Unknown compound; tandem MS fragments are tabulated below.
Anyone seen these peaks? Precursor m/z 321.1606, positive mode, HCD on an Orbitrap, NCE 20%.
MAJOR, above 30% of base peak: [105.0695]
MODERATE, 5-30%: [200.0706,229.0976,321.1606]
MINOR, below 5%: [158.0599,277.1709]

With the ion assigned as [M+H]+, the free molecule has mass 321.1606 - 1.0073 = 320.1533.
Mass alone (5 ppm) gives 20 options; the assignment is C20H20N2O2, error +2.6 ppm, RDBE 12.
Top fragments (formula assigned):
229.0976 C13H13N2O2+, loss of C7H8
200.0706 C12H10NO2+, loss of C8H11N
105.0695 C8H9+, loss of C12H12N2O2
Substructure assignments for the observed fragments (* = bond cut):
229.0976 *CNC(=O)CCc1conc1-c1ccccc1
200.0706 *C(=O)CCc1conc1-c1ccccc1
105.0695 *Cc1ccccc1C
Identified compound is N-[(2-METHYLPHENYL)METHYL]-3-(3-PHENYL-1,2-OXAZOL-4-YL)PROPANAMIDE; C20H20N2O2; Cc1ccccc1CNC(=O)CCc1conc1-c1ccccc1
